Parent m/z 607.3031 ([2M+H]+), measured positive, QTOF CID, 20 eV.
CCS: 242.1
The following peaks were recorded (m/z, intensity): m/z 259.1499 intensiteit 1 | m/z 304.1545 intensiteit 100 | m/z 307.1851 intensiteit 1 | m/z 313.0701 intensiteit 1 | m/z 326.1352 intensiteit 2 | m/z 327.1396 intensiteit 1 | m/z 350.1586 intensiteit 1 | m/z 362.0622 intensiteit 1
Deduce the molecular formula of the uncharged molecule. C17H21NO4
Ion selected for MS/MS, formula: C34H43N2O8+
Give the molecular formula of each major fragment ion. 304.1545 C17H22NO4+
